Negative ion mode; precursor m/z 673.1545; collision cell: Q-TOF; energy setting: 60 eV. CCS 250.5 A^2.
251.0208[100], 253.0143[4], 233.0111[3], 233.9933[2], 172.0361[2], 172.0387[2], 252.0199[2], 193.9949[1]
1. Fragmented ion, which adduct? [2M-H]-
2. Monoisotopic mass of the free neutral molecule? 337.0805
3. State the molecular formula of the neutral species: C13H15ClF3N3O2
4. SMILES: C(=O)(NC(=O)CNc1ccc(Cl)c(C(F)(F)F)c1)NC(C)C
